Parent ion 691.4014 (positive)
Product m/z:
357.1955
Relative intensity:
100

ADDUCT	[2M+Na]+
FORMULA	C19H27FN2O2
RDBE	7
INSTRUMENT	Bruker timsTOF Pro 2
COLLISION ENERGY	40 eV
CCS	248.8
